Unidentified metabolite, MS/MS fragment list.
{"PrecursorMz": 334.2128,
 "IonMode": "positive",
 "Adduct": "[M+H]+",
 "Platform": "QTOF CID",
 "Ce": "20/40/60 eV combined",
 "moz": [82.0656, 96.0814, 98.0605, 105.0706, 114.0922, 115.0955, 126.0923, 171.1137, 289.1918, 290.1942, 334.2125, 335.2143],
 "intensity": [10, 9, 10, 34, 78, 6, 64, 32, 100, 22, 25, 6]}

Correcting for [M+H]+, the parent compound comes out at 334.2128 - 1.0073 = 333.2055 Da.
Taking C18H27N3O3 from the 16 candidates at 10 ppm (+0.8 ppm error, RDBE 7).
Subformula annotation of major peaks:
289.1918 C17H25N2O2+, loss of formamide (or NH3 + CO) (CH3NO)
171.1137 C8H15N2O2+, loss of C10H13NO
126.0923 C7H12NO+, loss of C11H16N2O2
114.0922 C6H12NO+, loss of C12H16N2O2
105.0706 C8H9+, loss of C10H19N3O3
98.0605 C5H8NO+, loss of C13H20N2O2
96.0814 C6H10N+, loss of C12H18N2O3
82.0656 C5H8N+, loss of C13H20N2O3
The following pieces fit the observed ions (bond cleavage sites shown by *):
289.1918 *C1(COC)CCCN1CC(=O)N(C)Cc1ccccc1C
171.1137 *CN1CCCC1(COC)C(N)=O
126.0923 *CN1CCCC1(*)COC
114.0922 *N1CCCC1(*)COC
Hence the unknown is COCC1(C(N)=O)CCCN1CC(=O)N(C)Cc1ccccc1C, corresponding to C18H27N3O3.
